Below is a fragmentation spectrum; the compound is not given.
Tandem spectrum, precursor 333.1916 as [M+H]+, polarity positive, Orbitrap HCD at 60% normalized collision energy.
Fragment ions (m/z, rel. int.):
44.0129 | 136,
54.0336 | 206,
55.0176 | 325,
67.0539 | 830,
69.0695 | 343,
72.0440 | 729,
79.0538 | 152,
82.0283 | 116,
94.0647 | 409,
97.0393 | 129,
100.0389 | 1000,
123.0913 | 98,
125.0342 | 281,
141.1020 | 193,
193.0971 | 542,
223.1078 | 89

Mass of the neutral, [M+H]+ basis: 333.1916 - 1.0073 = 332.1843 Da
15 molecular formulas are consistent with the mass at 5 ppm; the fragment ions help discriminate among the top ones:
C11H25N8O2P +1.5 ppm, 98%
C17H24N4O3 -1.6 ppm, 100%
C10H21FN10O2 +3.1 ppm, 98%
C14H25FN4O4 -5.0 ppm, 89%
Rather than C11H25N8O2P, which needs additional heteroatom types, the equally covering C17H24N4O3 is selected (-1.6 ppm, RDBE 8).
Assigned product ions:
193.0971 C10H13N2O2+, loss of C7H12N2O
141.1020 C7H13N2O+, loss of C10H12N2O2
125.0342 C5H5N2O2+, loss of C12H20N2O
94.0647 C6H8N+, loss of C11H17N3O3
72.0440 C3H6NO+, loss of C14H19N3O2
69.0695 C5H9+, loss of C12H16N4O3
67.0539 C5H7+, loss of C12H18N4O3
55.0176 C3H3O+, loss of C14H22N4O2
54.0336 C3H4N+, loss of C14H21N3O3
Assign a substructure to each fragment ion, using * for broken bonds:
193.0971 *C(=O)CCc1nnc(C2CCCC2)o1
141.1020 *N1CCC2(CNC(=O)C2)C1
125.0342 *C(=O)CCc1nnc(*)o1
72.0440 *CNC(=O)C*
Spectrum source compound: O=C1CC2(CCN(C(=O)CCc3nnc(C4CCCC4)o3)C2)CN1, C17H24N4O3.
